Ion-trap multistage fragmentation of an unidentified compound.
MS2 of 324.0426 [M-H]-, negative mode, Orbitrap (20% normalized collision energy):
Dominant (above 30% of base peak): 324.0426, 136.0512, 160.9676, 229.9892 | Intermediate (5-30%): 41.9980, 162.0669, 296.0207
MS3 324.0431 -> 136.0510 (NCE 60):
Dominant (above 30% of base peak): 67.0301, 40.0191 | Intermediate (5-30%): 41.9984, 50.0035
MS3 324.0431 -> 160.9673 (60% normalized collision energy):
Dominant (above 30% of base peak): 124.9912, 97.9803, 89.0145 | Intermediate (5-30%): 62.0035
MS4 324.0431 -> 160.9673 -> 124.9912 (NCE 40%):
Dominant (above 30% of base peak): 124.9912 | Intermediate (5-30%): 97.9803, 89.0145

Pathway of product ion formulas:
C13H12Cl2N5O- -(C7H6Cl2N2)-> C6H6N3O-
C13H12Cl2N5O- -(C8H9N3O)-> C5H3Cl2N2- -(ClH)-> C5H2ClN2-
Question: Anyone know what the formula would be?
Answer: C13H13Cl2N5O
Question: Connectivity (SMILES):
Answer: c1(N2CCN(C(=O)c3ccn[nH]3)CC2)ncc(Cl)cc1Cl
